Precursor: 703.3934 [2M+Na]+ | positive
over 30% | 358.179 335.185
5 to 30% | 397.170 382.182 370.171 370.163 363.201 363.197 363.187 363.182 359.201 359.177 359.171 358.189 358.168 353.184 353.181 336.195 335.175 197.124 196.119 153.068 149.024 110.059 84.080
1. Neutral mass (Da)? 340.2012
2. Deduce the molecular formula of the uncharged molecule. C18H24N6O
3. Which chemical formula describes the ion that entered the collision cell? C36H48N12NaO2+
4. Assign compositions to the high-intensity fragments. 110.059 C6H8NO+; 84.080 C5H10N+
5. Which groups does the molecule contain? amide, tertiary amine, benzene ring, pyrrolidine
6. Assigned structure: Cc1ccc(-c2nnn(CC(=O)N3CC4CN(C)CC4(C)C3)n2)cc1
7. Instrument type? Bruker timsTOF Pro 2
8. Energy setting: 40 eV
9. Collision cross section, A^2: 269.4
